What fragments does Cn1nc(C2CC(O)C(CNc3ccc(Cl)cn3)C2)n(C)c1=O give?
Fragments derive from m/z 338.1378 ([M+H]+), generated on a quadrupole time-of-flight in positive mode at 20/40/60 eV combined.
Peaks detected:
111.995 / 19 = C5H3ClN+
126.067 / 10 = C5H8N3O+
135.093 / 10 = C8H11N2+
141.022 / 63 = C6H6ClN2+
164.083 / 8
192.114 / 100
320.128 / 76 = C15H19ClN5O+
338.138 / 85 = C15H21ClN5O2+
Collision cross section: 186.1
